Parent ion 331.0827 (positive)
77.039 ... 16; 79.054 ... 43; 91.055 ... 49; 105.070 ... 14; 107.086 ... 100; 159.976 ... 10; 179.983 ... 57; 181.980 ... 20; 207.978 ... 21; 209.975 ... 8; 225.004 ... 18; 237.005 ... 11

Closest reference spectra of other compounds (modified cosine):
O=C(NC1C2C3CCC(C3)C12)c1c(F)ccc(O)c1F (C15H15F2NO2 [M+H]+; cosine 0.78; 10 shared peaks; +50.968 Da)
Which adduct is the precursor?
[M+H-H2O]+
Formula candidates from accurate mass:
C10H13F5N4O4 (+0.8 ppm), C15H16ClF3N2O2 (+2.1 ppm), C14H19F2N2O2PS (-3.7 ppm), C10H16F4N4O3S (-5.6 ppm); 107 CHNOPSFCl formulas within 10 ppm
MolecularFormula:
C15H16ClF3N2O2
functional_groups:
amide; alcohol; pyridine; trifluoromethyl; aryl chloride
What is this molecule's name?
3-chloro-N-{[1-(1-hydroxycyclobutyl)cyclopropyl]methyl}-5-(trifluoromethyl)pyridine-2-carboxamide
Elucidated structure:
C1CCC1(O)C1(CNC(=O)c2ncc(C(F)(F)F)cc2Cl)CC1
Instrument:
Bruker timsTOF Pro 2
Which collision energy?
stepped 20/40/60 eV
CCS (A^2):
168.2
